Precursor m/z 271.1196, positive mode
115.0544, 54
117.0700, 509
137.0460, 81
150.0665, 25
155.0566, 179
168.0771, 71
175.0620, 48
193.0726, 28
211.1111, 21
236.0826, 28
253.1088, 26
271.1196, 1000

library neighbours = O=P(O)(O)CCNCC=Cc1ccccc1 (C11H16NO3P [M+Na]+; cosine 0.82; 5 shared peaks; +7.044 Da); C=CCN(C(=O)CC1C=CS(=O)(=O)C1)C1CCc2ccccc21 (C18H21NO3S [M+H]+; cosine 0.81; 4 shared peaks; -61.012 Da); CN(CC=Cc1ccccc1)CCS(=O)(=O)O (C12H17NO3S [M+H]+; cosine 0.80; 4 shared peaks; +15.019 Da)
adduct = [M+H]+
formula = C14H14N4O2
groups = amide; benzene ring; pyrimidine
smiles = O=C(NO)c1cnc(NC2(c3ccccc3)CC2)nc1
instrument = Orbitrap ID-X
collision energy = NCE 20%
